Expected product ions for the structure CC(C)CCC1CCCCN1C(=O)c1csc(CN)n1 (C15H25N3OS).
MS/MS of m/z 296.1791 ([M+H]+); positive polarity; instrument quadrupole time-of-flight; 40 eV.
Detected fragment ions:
79.054:58 81.070:155 83.991:41 93.070:56 95.086:153 98.006:149 111.985:902 124.993:78 126.001:999 141.012:960 154.159:168 155.028:49 194.088:52 250.127:116 251.158:67 262.126:75 279.152:50
CCS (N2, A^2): 173.8
